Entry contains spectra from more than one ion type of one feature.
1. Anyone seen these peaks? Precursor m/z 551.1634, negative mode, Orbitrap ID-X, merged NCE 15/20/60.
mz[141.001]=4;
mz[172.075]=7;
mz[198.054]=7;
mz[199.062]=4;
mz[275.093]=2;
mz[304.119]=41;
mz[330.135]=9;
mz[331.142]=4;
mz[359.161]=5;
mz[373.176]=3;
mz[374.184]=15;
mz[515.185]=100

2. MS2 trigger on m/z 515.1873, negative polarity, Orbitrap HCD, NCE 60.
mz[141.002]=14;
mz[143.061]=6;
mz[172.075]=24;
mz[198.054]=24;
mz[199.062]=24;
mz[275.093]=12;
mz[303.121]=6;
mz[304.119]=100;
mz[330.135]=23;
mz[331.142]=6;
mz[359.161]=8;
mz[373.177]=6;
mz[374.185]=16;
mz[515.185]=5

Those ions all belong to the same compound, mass 516.1940 from 551.1634 as [M+Cl]-, 516.1946 from 515.1873 as [M-H]-.
FORMULA: C27H28N6O3S
FRAGMENTS: from the [M-H]- precursor, 359.161 C20H19N6O-, 330.135 C19H16N5O-, 304.119 C17H14N5O-, 143.061 C9H7N2-, 141.002 C6H5O2S-
SMILES: CN1CCN(c2ccc(C(=O)Nc3cc(-c4cccc(NS(=O)(=O)c5ccccc5)c4)[nH]n3)cc2)CC1
NAME: bpr1j-097
